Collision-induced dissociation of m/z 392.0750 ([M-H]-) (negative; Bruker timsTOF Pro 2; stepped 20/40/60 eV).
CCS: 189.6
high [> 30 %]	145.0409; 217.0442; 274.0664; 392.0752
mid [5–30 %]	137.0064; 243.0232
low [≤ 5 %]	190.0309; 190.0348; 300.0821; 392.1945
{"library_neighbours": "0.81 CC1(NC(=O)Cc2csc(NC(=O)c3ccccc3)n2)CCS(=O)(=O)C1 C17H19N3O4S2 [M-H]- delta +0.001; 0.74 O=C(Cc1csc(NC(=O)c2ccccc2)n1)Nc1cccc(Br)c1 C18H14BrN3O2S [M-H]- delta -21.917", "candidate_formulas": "C17H17ClFN5OS (-0.9 ppm), C17H19N3O4S2 (+1.5 ppm), C14H15ClF3N5O3 (+1.8 ppm), C16H22F2NO2PS2 (+6.4 ppm), C13H12F5N7S (+7.0 ppm); 171 CHNOPSFCl formulas within 10 ppm", "formula": "C17H19N3O4S2", "rdbe": "10", "smiles": "CN(C(=O)Cc1csc(NC(=O)c2ccccc2)n1)C1CCS(=O)(=O)C1", "name": "N-(4-{[(1,1-dioxo-1lambda6-thiolan-3-yl)(methyl)carbamoyl]methyl}-1,3-thiazol-2-yl)benzamide"}
